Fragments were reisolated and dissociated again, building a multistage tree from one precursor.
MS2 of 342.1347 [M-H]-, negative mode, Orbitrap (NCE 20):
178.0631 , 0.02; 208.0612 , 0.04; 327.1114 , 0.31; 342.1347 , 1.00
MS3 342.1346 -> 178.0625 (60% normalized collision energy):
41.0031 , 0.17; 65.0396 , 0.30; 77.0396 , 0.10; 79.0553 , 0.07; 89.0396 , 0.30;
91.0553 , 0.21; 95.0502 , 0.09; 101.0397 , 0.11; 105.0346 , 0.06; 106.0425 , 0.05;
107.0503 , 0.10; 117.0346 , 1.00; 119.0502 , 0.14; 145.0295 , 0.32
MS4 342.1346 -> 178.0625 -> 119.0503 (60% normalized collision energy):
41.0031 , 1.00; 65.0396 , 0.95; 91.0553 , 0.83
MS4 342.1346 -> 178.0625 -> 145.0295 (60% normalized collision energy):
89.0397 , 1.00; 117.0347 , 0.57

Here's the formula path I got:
C19H20NO5- -(C9H10NO2)-> C10H10O3- -(C2H3O2)-> C8H7O-
C19H20NO5- -(C9H10NO2)-> C10H10O3- -(CH5O)-> C9H5O2-
Question: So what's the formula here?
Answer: C19H21NO5
Question: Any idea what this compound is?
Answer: N-Trans-Sinapoyltyramine
Question: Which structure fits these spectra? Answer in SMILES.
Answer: COc1cc(C=CC(=O)NCCc2ccc(O)cc2)cc(OC)c1O
Question: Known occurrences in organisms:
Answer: Raphanus sativus, Lindera glauca
